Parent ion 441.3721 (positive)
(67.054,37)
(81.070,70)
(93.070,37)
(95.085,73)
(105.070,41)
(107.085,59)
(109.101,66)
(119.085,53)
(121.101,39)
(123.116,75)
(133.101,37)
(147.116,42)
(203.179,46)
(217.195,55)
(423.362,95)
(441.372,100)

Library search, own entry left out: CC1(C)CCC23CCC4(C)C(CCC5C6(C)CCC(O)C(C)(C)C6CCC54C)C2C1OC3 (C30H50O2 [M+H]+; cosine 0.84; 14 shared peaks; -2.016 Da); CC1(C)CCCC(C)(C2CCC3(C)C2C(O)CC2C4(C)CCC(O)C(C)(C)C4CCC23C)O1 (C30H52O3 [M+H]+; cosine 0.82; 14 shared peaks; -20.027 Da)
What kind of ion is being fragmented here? [M+H-2H2O]+
Formula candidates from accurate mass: C28H54F2OS (-0.8 ppm), C30H52O4 (-1.3 ppm), C26H48N6O2 (+4.4 ppm); 12 CHNOPSFCl formulas within 5 ppm
Formula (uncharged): C30H52O4
What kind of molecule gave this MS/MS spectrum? Lipids and lipid-like molecules > Prenol lipids > Triterpenoids
Inferred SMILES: CC(C)=CCCC(C)(O)C1CCC2(C)C1C(O)CC1C3(C)CCC(O)C(C)(C)C3C(O)CC12C
Which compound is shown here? Protopanaxatriol
Family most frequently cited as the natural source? Araliaceae
Which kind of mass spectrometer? Orbitrap ID-X, MSn scans merged into one pseudo-MS2
Collision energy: merged NCE 20/30/40/60
